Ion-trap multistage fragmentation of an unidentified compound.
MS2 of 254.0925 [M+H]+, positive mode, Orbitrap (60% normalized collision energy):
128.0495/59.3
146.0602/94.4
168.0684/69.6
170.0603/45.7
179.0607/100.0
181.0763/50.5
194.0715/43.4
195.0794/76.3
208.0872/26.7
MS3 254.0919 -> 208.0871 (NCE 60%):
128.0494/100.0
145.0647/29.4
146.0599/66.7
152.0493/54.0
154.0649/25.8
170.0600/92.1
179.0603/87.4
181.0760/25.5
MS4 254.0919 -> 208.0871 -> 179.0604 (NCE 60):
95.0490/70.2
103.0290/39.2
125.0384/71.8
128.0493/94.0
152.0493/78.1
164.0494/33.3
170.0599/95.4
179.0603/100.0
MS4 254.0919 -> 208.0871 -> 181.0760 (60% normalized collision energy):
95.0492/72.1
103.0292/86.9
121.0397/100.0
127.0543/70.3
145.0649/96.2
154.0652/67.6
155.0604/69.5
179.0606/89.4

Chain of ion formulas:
C14H12N3O2+ -(CH2O2)-> C13H10N3+ -(CH3N)-> C12H7N2+
C14H12N3O2+ -(CH2O2)-> C13H10N3+ -(CHN)-> C12H9N2+
FORMULA	C14H11N3O2
SMILES	c12c(-c3ccccc3)ccnc1n(C)nc2C(=O)O
